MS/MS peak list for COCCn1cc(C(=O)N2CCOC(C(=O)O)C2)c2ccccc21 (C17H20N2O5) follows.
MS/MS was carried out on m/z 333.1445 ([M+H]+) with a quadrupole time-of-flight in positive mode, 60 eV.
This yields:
144.045  100
202.087  34
116.049  31
86.061  14
115.054  12
170.061  12
130.066  8
129.057  8
Collision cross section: 175.0
